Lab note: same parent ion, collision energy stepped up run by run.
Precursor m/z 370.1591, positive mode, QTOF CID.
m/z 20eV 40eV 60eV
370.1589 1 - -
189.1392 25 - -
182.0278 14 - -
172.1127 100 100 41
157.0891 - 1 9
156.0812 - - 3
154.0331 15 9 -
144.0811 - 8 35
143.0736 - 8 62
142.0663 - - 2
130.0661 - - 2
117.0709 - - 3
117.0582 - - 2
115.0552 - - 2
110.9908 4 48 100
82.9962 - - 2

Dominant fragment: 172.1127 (C12H14N+) at low energy, 110.9908 (C5H3OS+) at high energy.
ADDUCT	[M+H]+
FRAGMENTS	189.1392 C12H17N2+; 182.0278 C8H8NO2S+; 172.1127 C12H14N+; 154.0331 C7H8NOS+; 144.0811 C10H10N+; 143.0736 C10H9N+; 110.9908 C5H3OS+
FORMULA	C20H23N3O2S
SMILES	CCc1cccc2c(CCNC(=O)C(C)NC(=O)c3cccs3)c[nH]c12
